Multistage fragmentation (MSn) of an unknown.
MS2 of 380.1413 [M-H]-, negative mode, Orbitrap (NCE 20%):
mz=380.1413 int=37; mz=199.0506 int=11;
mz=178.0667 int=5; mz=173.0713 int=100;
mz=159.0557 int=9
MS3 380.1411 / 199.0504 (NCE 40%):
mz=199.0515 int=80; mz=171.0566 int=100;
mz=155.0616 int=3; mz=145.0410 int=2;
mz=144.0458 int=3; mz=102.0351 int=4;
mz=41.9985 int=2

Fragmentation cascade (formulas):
C21H19FN3O3-, minus C10H12FNO gives C11H7N2O2-
formula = C21H20FN3O3
smiles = COc1cc2c(cc1F)CCC2NC(=O)Cn1c(C)nc2ccccc2c1=O
